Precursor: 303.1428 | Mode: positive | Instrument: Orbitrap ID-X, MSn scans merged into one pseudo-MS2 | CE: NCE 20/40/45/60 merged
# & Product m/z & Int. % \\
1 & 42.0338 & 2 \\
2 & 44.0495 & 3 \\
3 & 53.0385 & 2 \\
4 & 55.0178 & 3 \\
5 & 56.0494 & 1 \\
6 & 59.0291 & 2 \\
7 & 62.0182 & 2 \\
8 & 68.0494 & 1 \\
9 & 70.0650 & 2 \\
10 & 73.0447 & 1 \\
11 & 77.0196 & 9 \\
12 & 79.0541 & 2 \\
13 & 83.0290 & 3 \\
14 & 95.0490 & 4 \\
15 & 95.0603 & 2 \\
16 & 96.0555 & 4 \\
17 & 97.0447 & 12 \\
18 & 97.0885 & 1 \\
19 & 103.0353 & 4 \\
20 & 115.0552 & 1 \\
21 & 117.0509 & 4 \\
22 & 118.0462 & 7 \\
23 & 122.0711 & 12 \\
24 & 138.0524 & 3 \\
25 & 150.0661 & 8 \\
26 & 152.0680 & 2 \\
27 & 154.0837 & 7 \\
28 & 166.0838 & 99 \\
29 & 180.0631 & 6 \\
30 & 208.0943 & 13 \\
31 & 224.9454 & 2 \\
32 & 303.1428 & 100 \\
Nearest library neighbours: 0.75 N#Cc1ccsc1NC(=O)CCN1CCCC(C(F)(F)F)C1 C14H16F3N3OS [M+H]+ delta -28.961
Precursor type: [M+H]+
Possible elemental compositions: C13H17F3N4O (+0.3 ppm), C15H23FO3S (+1.1 ppm), C15H21ClF2N2 (-2.0 ppm), C14H22O7 (-3.4 ppm), C18H22O2S (+4.9 ppm); 18 CHNOPSFCl formulas within 5 ppm
Identify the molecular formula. C13H17F3N4O
Count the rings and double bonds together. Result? 6
Key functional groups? amide, piperidine, trifluoromethyl
In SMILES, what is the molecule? O=C(C1CCc2nncn2C1)N1CCC(C(F)(F)F)CC1
